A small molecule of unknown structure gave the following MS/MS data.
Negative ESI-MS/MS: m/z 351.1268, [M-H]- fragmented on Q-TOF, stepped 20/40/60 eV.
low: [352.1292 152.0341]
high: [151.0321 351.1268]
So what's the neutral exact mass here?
352.1336
Identify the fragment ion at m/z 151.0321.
C7H4FN2O-
Loss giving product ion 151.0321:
C12H12N2O
Molecular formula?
C19H17FN4O2
What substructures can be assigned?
lactam; benzene ring; pyridine; aryl fluoride
Write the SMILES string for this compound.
c1ncccc1C1C(Nc2nc3cc(F)ccc3o2)CC(=O)N1C1CC1
Annotated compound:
(4R,5S)-1-cyclopropyl-4-[(5-fluoro-1,3-benzoxazol-2-yl)amino]-5-(pyridin-3-yl)pyrrolidin-2-one
